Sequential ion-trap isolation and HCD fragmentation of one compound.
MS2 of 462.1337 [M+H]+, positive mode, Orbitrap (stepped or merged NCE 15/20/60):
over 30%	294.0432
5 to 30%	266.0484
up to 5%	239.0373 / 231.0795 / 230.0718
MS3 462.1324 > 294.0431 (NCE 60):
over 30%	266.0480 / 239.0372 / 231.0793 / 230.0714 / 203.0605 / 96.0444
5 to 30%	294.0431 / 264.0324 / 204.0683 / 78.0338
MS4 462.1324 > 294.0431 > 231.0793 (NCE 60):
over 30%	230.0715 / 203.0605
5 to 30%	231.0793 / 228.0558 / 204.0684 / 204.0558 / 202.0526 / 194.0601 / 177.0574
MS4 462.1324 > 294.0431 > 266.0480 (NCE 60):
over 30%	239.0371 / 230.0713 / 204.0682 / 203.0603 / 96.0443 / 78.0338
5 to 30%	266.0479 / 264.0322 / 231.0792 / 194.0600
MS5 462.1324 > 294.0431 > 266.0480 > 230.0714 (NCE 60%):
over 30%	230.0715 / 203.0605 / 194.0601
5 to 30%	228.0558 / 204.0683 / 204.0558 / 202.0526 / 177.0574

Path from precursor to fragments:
C24H21ClN5O3+ -(C8H12N2O2)-> C16H9ClN3O+ -(CClO)-> C15H9N3+
C24H21ClN5O3+ -(C8H12N2O2)-> C16H9ClN3O+ -(CO)-> C15H9ClN3+ -(ClH)-> C15H8N3+
Formula	C24H20ClN5O3
Smiles	COc1ccc(CNC(=O)c2cc(-c3cncc(Cl)c3)cnc2-c2ccccn2)nc1OC
